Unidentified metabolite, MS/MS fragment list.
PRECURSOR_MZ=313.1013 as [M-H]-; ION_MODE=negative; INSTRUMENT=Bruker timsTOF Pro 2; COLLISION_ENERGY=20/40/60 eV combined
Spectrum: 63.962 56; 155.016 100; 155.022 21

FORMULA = C17H18N2O2S
GROUPS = aniline nitrogen; sulfonamide; benzene ring; indole
SMILES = CCN(c1ccc2[nH]ccc2c1)S(=O)(=O)Cc1ccccc1
